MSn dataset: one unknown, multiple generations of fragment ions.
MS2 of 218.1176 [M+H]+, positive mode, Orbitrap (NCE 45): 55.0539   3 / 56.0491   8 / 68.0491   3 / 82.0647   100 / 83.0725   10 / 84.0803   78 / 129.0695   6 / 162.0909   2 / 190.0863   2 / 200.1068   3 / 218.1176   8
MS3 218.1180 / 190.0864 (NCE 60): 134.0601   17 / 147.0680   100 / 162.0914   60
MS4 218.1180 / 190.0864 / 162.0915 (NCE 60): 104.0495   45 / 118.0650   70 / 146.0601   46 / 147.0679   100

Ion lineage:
C13H16NO2+, minus C2H4 gives C11H12NO2+, minus CO gives C10H12NO+
{"formula": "C13H15NO2", "np_class": "Alkaloids; Lysine alkaloids", "smiles": "O=C1C=C2C=CC3CC2(O1)C1CCCCN31"}
